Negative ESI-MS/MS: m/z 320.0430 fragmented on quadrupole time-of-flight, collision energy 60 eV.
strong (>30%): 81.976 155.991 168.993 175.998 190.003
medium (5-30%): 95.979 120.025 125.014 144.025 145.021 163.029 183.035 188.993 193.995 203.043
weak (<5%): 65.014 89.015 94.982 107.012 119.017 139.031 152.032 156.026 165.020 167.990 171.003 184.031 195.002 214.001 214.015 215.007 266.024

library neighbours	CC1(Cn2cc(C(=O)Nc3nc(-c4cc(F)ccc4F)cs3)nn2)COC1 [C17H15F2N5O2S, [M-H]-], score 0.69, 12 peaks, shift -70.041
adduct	[M-H]-
neutral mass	321.0496
candidate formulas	C8H21ClN3O2PS2 (+0.4 ppm), C13H9F2N5OS (+2.1 ppm), C13H12N3O5P (-3.7 ppm); 76 CHNOPSFCl formulas within 10 ppm
formula	C13H9F2N5OS
fragments	175.998 C9H3FNS-, 155.991 C9H2NS-, 81.976 C3NS-
smiles	Cn1nncc1C(=O)Nc1nc(-c2cc(F)ccc2F)cs1
name	N-[4-(2,5-difluorophenyl)-1,3-thiazol-2-yl]-1-methyl-1H-1,2,3-triazole-5-carboxamide
